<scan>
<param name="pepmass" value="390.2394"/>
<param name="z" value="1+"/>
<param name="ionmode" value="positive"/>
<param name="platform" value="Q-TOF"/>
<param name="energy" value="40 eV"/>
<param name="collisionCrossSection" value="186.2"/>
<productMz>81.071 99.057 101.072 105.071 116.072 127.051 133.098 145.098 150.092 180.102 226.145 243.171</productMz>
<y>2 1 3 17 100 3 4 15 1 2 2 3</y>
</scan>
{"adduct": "[M+H]+", "neutral_mass": "389.2315", "formula": "C21H31N3O4", "precursor_ion": "C21H32N3O4+", "fragments": "145.098 C6H13N2O2+; 116.072 C5H10NO2+; 105.071 C8H9+", "smiles": "C1CN(C(=O)NCc2ccccc2C)CCC2(CCOCC2)N1C(=O)COC"}
